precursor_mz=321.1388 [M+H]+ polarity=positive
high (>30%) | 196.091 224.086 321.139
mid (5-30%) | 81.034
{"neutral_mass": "320.1307", "candidate_formulas": "C15H20N4O2S (+2.6 ppm), C9H22F2N4O4S (-4.6 ppm), C8H20F3N6O2P (-6.9 ppm), C18H22FO2P (-8.2 ppm), C7H19ClF2N8O2 (+8.6 ppm); 48 CHNOPSFCl formulas within 10 ppm", "formula": "C15H20N4O2S", "fragments": "224.086 C10H14N3OS+, 196.091 C9H14N3S+, 81.034 C5H5O+", "smiles": "CC(C)c1nnc(N2CCCC2C(=O)NCc2ccco2)s1", "name": "N-[(furan-2-yl)methyl]-1-[5-(propan-2-yl)-1,3,4-thiadiazol-2-yl]pyrrolidine-2-carboxamide", "instrument": "Bruker timsTOF Pro 2", "collision_energy": "20 eV", "ccs": "177.3"}
